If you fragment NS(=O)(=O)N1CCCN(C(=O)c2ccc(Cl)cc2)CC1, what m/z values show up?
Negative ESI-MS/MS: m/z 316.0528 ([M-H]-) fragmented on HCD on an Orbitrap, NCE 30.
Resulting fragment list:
tall	237.0795 [C12H14ClN2O-] 154.0060 [C7H5ClNO-] 77.9650 [NO2S-]
medium	316.0514 [C12H15ClN3O3S-] 180.0216 [C9H7ClNO-]
short	194.0372 [C10H9ClNO-] 179.0490 94.9915 [H3N2O2S-] 79.9807 [H2NO2S-]
